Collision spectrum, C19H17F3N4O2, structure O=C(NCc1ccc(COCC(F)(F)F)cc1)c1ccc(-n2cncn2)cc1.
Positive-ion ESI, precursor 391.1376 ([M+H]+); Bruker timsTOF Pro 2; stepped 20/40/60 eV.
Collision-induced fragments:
mass/charge | rel_int | Ion
103.0543 | 0.10 | C8H7+
119.0493 | 0.15 | C8H7O+
145.0641 | 0.34 | 
172.0511 | 0.68 | 
203.0683 | 0.64 | C10H10F3O+
291.1237 | 0.16 | C17H15N4O+
391.1377 | 1.00 | C19H18F3N4O2+
Collision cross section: 185.1
